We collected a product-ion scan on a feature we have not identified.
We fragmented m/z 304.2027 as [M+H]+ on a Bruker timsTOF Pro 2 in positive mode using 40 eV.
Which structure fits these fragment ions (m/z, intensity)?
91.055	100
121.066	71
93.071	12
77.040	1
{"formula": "C17H25N3O2", "name": "[2-(5-tert-butyl-1,2,4-oxadiazol-3-yl)propan-2-yl][(2-methoxyphenyl)methyl]amine", "smiles": "n1c(C(C)(C)NCc2ccccc2OC)noc1C(C)(C)C"}
